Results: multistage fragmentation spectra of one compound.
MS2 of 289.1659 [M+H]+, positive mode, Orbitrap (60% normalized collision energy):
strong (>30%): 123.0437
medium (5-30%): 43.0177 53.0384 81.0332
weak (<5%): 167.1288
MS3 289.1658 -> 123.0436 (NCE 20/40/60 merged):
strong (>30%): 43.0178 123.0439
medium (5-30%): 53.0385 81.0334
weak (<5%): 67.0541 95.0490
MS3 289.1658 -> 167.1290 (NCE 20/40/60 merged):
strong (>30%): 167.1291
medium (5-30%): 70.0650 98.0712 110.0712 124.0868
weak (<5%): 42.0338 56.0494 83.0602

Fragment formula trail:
C15H21N4O2+ -(C8H14N4)-> C7H7O2+
C15H21N4O2+ -(C7H6O2)-> C8H15N4+
Q: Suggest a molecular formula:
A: C15H20N4O2
Q: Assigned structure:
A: Cc1cc(C(=O)N2CCN(c3nccn3C)CC2)c(C)o1
